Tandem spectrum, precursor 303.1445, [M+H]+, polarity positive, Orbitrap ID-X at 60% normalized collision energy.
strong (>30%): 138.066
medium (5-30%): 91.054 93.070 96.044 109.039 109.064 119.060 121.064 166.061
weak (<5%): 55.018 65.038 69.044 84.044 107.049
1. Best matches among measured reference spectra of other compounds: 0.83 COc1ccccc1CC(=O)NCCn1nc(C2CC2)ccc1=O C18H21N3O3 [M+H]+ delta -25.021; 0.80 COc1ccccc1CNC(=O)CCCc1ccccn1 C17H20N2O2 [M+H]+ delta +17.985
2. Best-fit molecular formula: C15H18N4O3
3. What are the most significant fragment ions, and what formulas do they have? 166.061 C7H8N3O2+, 138.066 C6H8N3O+, 121.064 C8H9O+, 109.039 C5H5N2O+, 91.054 C7H7+
4. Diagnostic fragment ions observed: 91.054 = benzyl/tropylium
5. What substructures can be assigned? amide, methoxy, benzene ring, pyrimidine
6. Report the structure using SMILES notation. COc1ccccc1CNC(=O)Cn1c(N)nc(C)cc1=O
7. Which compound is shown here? 2-(2-AMINO-4-METHYL-6-OXO-1,6-DIHYDROPYRIMIDIN-1-YL)-N-[(2-METHOXYPHENYL)METHYL]ACETAMIDE
